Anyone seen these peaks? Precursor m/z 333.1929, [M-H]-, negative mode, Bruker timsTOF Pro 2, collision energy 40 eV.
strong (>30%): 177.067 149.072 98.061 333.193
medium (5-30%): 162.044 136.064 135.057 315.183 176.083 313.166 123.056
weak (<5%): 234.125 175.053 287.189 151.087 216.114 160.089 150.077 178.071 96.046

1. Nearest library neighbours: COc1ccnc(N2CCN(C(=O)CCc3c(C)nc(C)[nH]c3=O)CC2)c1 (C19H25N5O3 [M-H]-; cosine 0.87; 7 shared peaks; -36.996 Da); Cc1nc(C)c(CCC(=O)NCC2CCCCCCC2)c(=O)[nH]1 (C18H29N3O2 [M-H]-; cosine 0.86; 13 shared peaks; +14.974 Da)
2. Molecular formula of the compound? C17H26N4O3
3. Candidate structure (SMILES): Cc1nc(C)c(CCC(=O)NCC(C)N2CCCCC2=O)c(=O)[nH]1
